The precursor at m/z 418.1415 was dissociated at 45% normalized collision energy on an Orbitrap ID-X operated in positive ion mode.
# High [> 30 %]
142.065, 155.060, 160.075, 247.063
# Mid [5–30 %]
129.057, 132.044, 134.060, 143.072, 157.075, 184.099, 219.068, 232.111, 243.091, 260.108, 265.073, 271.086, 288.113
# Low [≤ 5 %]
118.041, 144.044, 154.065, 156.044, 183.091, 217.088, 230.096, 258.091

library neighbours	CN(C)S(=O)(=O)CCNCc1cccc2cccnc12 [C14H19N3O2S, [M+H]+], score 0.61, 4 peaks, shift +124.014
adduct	[M+H]+
formula	C23H20ClN5O
name	3-[(4-chloro-3,5-dimethyl-1H-pyrazol-1-yl)methyl]-N'-(8-quinolinylmethylene)benzohydrazide
smiles	c1ccc2cccc(C=NNC(=O)c3cccc(Cn4nc(C)c(Cl)c4C)c3)c2n1
